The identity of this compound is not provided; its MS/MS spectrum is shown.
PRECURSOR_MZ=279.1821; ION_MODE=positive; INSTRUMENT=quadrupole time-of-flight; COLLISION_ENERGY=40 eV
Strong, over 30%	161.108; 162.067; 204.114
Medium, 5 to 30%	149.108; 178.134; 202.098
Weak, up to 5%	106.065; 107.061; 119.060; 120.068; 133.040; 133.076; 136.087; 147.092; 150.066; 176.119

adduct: [M+H]+
formula: C14H22N4O2
name: 3-(1-hydroxypropan-2-yl)-1-{[6-(pyrrolidin-1-yl)pyridin-3-yl]methyl}urea
smiles: c1(CNC(=O)NC(C)CO)ccc(N2CCCC2)nc1
